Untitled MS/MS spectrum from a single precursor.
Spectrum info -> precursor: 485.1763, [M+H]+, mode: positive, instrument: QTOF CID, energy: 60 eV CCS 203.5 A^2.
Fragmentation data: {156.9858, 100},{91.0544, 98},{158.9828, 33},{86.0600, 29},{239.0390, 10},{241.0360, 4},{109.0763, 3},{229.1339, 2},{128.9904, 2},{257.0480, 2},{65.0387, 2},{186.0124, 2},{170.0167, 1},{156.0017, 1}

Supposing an [M+H]+ ion, M works out to 485.1763 - 1.0073 = 484.1690 Da.
Of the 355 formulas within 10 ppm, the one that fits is C25H26ClFN4O3 (+2.6 ppm, RDBE 14).
Main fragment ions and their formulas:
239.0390 C11H9ClFN2O+, loss of C14H18N2O2
156.9858 C7H3ClFO+, loss of C18H24N4O2
91.0544 C7H7+, loss of C18H20ClFN4O3; benzyl/tropylium
86.0600 C4H8NO+, loss of C21H19ClFN3O2
Observed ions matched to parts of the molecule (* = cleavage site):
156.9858 *C(=O)c1c(F)cccc1Cl
91.0544 *Cc1ccccc1
86.0600 *C1COCCN1*
Record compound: N-{2-[3-(1-benzyl-3,5-dimethyl-1H-pyrazol-4-yl)morpholin-4-yl]-2-oxoethyl}-2-chloro-6-fluorobenzamide [C25H26ClFN4O3] Cc1nn(Cc2ccccc2)c(C)c1C1COCCN1C(=O)CNC(=O)c1c(F)cccc1Cl
Note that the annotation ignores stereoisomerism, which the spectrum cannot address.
